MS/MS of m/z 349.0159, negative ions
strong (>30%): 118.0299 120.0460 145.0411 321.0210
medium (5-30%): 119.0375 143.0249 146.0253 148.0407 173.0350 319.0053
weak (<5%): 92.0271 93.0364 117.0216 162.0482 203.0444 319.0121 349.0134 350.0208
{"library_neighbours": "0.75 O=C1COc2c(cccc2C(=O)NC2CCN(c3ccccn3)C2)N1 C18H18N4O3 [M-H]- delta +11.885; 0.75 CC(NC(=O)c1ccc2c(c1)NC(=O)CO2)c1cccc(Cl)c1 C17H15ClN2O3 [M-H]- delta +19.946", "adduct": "[M-H]-", "neutral_mass": "350.0225", "formula": "C16H12Cl2N2O3", "neutral_losses": "CO (carbon monoxide) to 321.0210", "rdbe": "11", "groups": "amide, lactam, benzene ring, aryl chloride", "smiles": "O=C1COc2ccc(C(=O)NCc3ccc(Cl)cc3Cl)cc2N1", "instrument": "Bruker timsTOF Pro 2", "collision_energy": "40 eV", "ccs": "187.2"}
